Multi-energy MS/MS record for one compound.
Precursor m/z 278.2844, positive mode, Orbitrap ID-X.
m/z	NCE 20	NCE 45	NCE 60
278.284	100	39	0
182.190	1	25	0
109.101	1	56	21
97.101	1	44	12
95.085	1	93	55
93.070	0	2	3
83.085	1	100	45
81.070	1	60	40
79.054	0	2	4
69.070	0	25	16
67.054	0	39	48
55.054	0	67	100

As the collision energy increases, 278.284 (C19H36N+) gives way to 55.054 (C4H7+) as the dominant ion.
{"adduct": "[M+H]+", "fragments": "182.190 C12H24N+, 109.101 C8H13+, 97.101 C7H13+, 95.085 C7H11+, 83.085 C6H11+, 81.070 C6H9+, 69.070 C5H9+, 67.054 C5H7+", "formula": "C19H35N", "smiles": "C1CCC(C(CC2CCCCN2)C2CCCCC2)CC1", "name": "Perhexiline"}
